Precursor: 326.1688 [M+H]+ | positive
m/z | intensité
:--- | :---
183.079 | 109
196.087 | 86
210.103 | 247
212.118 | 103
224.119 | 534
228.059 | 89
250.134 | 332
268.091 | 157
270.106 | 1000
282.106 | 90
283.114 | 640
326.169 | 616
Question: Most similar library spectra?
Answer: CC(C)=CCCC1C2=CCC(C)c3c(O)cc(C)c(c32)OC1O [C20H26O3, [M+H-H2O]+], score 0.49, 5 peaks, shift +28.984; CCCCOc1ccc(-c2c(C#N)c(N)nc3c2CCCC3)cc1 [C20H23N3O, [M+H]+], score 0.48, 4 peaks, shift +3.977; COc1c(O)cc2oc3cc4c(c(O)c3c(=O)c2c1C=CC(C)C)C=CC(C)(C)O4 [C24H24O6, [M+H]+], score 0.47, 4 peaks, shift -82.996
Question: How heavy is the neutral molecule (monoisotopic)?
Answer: 325.1613
Question: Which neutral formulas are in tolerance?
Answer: C19H23N3S (+0.8 ppm), C16H21F2N3O2 (+4.1 ppm), C10H24ClN7O3 (-4.3 ppm); 14 CHNOPSFCl formulas within 5 ppm
Question: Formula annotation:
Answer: C19H23N3S
Question: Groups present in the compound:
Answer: nitrile; pyridine; thiophene
Question: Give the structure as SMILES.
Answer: CCCCc1ccc(-c2c(C#N)c(N)nc3c2CCCCC3)s1
Question: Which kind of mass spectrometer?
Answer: Orbitrap ID-X
Question: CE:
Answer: 60% (normalized)
